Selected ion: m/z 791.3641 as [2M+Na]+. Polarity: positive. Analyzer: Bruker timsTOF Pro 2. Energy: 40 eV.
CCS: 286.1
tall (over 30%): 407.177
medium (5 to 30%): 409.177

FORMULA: C22H28N2O2S
